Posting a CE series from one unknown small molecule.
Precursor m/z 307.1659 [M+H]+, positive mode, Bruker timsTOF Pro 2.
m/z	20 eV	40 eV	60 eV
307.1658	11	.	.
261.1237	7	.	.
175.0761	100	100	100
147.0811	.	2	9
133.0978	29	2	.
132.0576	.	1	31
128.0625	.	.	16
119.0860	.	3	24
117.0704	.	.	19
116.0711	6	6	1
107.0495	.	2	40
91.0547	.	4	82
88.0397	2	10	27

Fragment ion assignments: 175.0761 C11H11O2+, 133.0978 C5H13N2O2+, 132.0576 C9H8O+, 128.0625 C10H8+, 119.0860 C9H11+, 117.0704 C9H9+, 107.0495 C7H7O+, 91.0547 C7H7+. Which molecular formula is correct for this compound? C16H22N2O4. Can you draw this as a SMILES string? C1CCc2cc(O)c(C(=O)NCCNC(=O)OCC)cc2C1.
